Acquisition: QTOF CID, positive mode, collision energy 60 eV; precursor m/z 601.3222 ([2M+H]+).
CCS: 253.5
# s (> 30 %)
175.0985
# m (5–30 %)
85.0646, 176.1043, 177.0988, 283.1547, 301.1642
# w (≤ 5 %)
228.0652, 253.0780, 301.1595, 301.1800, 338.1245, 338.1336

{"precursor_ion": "C32H41N8O4+", "formula": "C16H20N4O2", "groups": "amide; benzene ring", "smiles": "Cn1cnc(-c2ccc(NC(=O)CC3CCCCO3)cc2)n1"}
